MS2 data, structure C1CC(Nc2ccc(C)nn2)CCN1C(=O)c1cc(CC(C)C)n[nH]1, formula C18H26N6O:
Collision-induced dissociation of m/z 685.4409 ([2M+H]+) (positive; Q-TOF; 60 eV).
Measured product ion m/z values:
strong (>30%): 151.087 193.145 343.225
medium (5-30%): 110.072 180.114 234.159 260.151
CCS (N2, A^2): 260.9
